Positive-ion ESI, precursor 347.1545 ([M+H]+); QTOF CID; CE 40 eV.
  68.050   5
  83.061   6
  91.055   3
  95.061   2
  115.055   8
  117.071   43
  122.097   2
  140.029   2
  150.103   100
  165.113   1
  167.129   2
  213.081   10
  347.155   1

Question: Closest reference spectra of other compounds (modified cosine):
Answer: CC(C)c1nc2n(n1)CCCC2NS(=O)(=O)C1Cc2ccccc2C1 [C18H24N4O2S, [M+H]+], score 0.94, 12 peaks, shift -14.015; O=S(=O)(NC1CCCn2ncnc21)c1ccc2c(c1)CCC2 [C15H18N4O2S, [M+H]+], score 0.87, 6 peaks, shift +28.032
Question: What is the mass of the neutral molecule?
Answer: 346.1463
Question: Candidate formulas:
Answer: C17H22N4O2S (+2.5 ppm), C10H22F3N6O2P (-6.3 ppm), C16H26O6S (+6.4 ppm); 69 CHNOPSFCl formulas within 10 ppm
Question: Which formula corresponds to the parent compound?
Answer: C17H22N4O2S
Question: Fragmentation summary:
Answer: 213.081 C8H13N4OS+; 150.103 C8H12N3+; 117.071 C9H9+; 115.055 C9H7+; 68.050 C4H6N+
Question: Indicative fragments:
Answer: 91.055 = benzyl/tropylium
Question: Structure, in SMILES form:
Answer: CCc1nc2n(n1)CCCC2NS(=O)(=O)C1Cc2ccccc2C1
